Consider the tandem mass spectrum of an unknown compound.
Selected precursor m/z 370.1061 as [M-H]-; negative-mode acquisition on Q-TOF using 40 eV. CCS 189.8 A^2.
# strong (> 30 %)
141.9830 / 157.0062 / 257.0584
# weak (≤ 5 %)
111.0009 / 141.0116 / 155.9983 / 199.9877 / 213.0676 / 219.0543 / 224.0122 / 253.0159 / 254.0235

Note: [M-H]- assumed; M = 370.1061 + 1.0073 = 371.1134 Da.
formula_candidates=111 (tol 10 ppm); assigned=C17H22ClNO6; error=-0.5 ppm; rdbe=7
Assigned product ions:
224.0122 C10H7ClNO3-, loss of C7H14O3
157.0062 C7H6ClO2-, loss of C10H15NO4
155.9983 C7H5ClO2-, loss of C10H16NO4
111.0009 C6H4Cl-, loss of C11H17NO6
Explained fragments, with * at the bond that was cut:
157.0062 *Oc1c(Cl)cc(*)cc1OC
155.9983 *Oc1c(Cl)cc(*)cc1OC
Compound: COc1cc(C(=O)N2CCOCC2C(=O)O)cc(Cl)c1OCC(C)C; Formula: C17H22ClNO6
